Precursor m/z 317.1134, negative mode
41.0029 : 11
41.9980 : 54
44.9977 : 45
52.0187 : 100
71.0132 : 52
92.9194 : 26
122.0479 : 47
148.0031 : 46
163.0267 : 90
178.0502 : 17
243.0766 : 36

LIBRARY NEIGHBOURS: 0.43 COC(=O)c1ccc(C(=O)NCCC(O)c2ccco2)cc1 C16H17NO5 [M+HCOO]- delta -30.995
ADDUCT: [M-H]-
FORMULA: C16H18N2O5
DIAGNOSTIC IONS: 41.9980 = cyanate
SMILES: COc1cc(C(=O)Nc2onc3c2CCC3)cc(OC)c1OC
INSTRUMENT: Orbitrap ID-X
COLLISION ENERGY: NCE 60%
